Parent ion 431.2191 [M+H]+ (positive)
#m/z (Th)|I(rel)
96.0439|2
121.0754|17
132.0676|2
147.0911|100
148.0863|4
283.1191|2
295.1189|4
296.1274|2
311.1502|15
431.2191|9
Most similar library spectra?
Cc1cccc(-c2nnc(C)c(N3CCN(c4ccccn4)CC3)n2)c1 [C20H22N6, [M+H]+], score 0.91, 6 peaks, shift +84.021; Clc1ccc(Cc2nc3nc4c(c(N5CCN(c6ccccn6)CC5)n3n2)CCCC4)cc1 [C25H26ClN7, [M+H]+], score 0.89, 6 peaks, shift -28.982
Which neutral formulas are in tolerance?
C24H26N6O2 (+0.2 ppm), C20H31FN2O7 (+0.7 ppm), C17H36Cl2N4O4 (+1.1 ppm), C23H30F4O3 (-3.0 ppm), C14H32FN6O6P (+3.1 ppm); 64 CHNOPSFCl formulas within 5 ppm
Proposed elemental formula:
C24H26N6O2
Precursor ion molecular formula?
C24H27N6O2+
Can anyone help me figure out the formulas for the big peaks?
311.1502 C17H19N4O2+, 295.1189 C16H15N4O2+, 148.0863 C8H10N3+, 147.0911 C9H11N2+, 121.0754 C7H9N2+
What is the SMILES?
COc1ccc(-c2cc3nc(C)cc(N4CCN(c5ccccn5)CC4)n3n2)cc1OC
MS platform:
Orbitrap ID-X
Energy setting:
45% (normalized)
